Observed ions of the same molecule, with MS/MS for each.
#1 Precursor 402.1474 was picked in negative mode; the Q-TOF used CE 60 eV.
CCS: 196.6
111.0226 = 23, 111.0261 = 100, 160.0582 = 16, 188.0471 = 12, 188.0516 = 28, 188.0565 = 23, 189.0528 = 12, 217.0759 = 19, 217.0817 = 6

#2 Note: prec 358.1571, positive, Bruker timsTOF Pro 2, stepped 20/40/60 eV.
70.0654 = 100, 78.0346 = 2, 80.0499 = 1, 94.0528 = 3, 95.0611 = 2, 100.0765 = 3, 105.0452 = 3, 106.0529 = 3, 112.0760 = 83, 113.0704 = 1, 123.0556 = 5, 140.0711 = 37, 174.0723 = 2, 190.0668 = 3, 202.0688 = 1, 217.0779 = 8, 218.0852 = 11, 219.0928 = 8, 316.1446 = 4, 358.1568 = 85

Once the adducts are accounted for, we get 357.1492 from 402.1474 as [M+HCOO]-; 357.1498 from 358.1571 as [M+H]+.
Best-fit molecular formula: C19H20FN3O3. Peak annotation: from the [M+H]+ precursor, 219.0928 C12H12FN2O+, 218.0852 C12H11FN2O+, 140.0711 C7H10NO2+, 112.0760 C6H10NO+, 70.0654 C4H8N+. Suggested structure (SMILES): CC(=O)N1CCCC1C(=O)NCc1ccnc(Oc2ccc(F)cc2)c1.
